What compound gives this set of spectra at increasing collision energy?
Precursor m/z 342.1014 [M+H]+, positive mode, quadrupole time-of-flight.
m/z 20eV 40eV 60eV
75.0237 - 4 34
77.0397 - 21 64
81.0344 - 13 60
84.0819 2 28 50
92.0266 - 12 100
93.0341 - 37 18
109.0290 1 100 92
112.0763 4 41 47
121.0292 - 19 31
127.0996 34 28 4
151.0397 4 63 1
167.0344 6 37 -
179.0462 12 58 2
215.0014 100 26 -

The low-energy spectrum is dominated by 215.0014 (C8H7O5S+), the high-energy spectrum by 92.0266 (C6H4O+).
Major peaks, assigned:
215.0014 C8H7O5S+, 151.0397 C8H7O3+, 127.0996 C7H13NO+, 121.0292 C7H5O2+, 112.0763 C6H10NO+, 93.0341 C6H5O+, 92.0266 C6H4O+, 84.0819 C5H10N+
Assigned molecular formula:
C15H19NO6S
Top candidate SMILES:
CC1(C)OCC2CC21NS(=O)(=O)c1ccc(OCC(=O)O)cc1
